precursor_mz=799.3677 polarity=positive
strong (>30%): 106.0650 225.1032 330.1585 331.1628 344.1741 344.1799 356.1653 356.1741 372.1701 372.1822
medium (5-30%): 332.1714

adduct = [2M+H]+
neutral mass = 399.1808
formula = C22H21N7O
precursor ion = C44H43N14O2+
groups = amide, benzene ring, imidazole
smiles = O=C(Nc1ccc(Cc2nnn[nH]2)cc1)C1CCn2c(cnc2-c2ccccc2)C1
instrument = Bruker timsTOF Pro 2
collision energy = 60 eV
ccs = 273.4
